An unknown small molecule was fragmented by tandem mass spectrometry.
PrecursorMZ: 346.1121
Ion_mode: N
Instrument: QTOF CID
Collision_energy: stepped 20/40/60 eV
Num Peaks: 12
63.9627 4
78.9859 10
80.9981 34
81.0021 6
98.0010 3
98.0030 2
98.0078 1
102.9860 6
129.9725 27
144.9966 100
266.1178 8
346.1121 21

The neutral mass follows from [M-H]- as 346.1121 + 1.0073 = 347.1194 Da.
Formula: C18H21NO4S, +0.7 ppm, RDBE 9 (one of 69 candidates at 10 ppm).
Fragment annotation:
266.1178 C17H16NO2-, loss of CH4O2S
144.9966 C5H5O3S-, loss of C13H15NO
129.9725 C4H2O3S-, loss of C14H18NO
102.9860 C3H3O2S-, loss of C15H17NO2
78.9859 CH3O2S-, loss of C17H17NO2
Solution: N-[(2,2-dimethyl-1-phenylcyclopropyl)methyl]-5-methanesulfonylfuran-2-carboxamide (C18H21NO4S), SMILES CC1(C)CC1(CNC(=O)c1ccc(S(C)(=O)=O)o1)c1ccccc1.
